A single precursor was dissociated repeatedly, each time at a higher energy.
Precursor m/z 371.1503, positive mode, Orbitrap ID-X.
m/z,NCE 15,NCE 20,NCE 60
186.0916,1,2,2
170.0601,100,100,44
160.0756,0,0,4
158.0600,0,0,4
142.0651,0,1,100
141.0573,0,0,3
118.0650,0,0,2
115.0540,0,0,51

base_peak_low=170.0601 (C11H8NO+); base_peak_high=142.0651 (C10H8N+)
ADDUCT: [M+H]+
FRAGMENTS: 170.0601 C11H8NO+, 142.0651 C10H8N+
FORMULA: C22H18N4O2
SMILES: Cn1nc(-c2ccccc2NC(=O)c2ccc(-n3cccc3)cc2)ccc1=O
